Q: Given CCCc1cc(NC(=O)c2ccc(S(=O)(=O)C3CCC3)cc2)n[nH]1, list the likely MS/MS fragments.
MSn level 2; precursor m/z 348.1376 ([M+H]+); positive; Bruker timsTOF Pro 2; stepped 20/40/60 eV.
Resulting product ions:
348.1384  100 (C17H22N3O3S+) / 211.1111  51 / 330.1279  25 (C17H20N3O2S+) / 276.0809  20 (C13H14N3O2S+) / 229.1217  11 / 121.0293  9 / 294.0916  7 (C13H16N3O3S+) / 259.0781  6 / 302.0962  4 (C15H16N3O2S+) / 260.0853  4 (C13H14N3OS+) / 104.0263  4 / 223.0432  3 (C11H11O3S+)
CCS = 196.1
